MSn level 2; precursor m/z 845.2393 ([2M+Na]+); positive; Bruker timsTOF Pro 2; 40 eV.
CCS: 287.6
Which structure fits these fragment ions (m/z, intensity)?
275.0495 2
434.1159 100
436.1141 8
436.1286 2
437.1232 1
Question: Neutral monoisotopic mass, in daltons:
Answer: 411.1253
Question: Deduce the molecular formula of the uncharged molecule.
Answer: C21H21N3O4S
